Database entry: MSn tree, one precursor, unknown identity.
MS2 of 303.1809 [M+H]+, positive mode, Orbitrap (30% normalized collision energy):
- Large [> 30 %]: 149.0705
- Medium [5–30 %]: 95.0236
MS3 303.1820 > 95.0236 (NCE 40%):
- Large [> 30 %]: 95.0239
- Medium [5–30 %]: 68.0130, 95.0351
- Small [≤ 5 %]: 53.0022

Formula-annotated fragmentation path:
C16H23N4O2+ -(C12H20N2O)-> C4H3N2O+
Identify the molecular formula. C16H22N4O2. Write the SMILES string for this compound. c1(C(=O)N2CCCC3C(=O)N(C)CC32)cnn(C2CCC2)c1.
